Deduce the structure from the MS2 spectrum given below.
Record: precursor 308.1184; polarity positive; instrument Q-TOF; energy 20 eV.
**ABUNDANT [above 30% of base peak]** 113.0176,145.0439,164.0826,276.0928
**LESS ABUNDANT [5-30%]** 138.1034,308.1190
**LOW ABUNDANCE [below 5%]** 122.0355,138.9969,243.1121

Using [M+H]+, the arithmetic 308.1184 - 1.0073 gives 307.1111 Da for M.
41 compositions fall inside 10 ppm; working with C13H17N5O2S (+2.7 ppm; RDBE 8).
Key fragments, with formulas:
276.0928 C12H14N5OS+, loss of methanol (CH4O)
164.0826 C8H10N3O+, loss of C5H8N2OS
145.0439 C5H9N2OS+, loss of C8H9N3O
138.1034 C7H12N3+, loss of C6H6N2O2S
122.0355 C5H4N3O+, loss of C8H14N2OS
113.0176 C4H5N2S+, loss of C9H13N3O2
So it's N(C(=O)Nc1nc(COC)cs1)c1cc(C2CC2C)n[nH]1, which fits C13H17N5O2S.
